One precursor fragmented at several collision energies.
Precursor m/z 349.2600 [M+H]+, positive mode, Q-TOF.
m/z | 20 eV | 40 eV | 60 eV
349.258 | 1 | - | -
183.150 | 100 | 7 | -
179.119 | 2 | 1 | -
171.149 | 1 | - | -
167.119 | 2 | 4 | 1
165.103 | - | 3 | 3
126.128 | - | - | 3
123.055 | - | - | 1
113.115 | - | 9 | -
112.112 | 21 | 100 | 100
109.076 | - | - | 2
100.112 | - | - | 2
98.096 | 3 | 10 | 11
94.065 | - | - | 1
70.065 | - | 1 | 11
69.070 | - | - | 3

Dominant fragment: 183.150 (C10H19N2O+) at low energy, 112.112 (C7H14N+) at high energy.
FRAGMENTS	183.150 C10H19N2O+; 112.112 C7H14N+; 98.096 C6H12N+; 70.065 C4H8N+
FORMULA	C19H32N4O2
SMILES	CCn1cc(C2OCCC2CNC(C)C(=O)N2CCC(C)CC2)cn1
